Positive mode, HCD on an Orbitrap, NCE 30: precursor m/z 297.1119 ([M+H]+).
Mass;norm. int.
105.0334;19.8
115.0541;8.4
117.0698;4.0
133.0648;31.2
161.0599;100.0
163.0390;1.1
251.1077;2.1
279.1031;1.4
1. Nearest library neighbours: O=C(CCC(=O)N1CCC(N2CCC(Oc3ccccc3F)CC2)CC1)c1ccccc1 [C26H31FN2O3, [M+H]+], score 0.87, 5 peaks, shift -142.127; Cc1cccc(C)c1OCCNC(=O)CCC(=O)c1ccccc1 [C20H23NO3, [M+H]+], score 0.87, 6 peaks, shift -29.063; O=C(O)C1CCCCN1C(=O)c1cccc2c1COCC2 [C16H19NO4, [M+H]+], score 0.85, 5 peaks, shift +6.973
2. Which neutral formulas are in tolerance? C8H14F2N6O4 (+0.6 ppm), C18H16O4 (-0.8 ppm), C11H13F5N4 (-4.8 ppm), C8H18Cl2N8 (+5.0 ppm); 24 CHNOPSFCl formulas within 5 ppm
3. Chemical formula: C18H16O4
4. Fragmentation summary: 161.0599 C10H9O2+; 133.0648 C9H9O+; 117.0698 C9H9+; 115.0541 C9H7+; 105.0334 C7H5O+
5. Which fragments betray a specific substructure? 105.0334 = benzoyl
6. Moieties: ketone; benzene ring
7. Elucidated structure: O=C(CCC(=O)c1ccc2c(c1)OCCO2)c1ccccc1
8. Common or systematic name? Dalosirvat
